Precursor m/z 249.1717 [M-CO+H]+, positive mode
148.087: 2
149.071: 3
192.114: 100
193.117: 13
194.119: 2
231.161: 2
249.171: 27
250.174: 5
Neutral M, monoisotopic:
276.1586
Q: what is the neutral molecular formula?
C14H20N4O2
What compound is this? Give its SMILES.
CC1(C)C(=O)NCCN1C(=O)c1[nH]nc2c1CCCC2
Which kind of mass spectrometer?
Bruker timsTOF Pro 2
CE:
20 eV
Collision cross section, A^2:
161.2
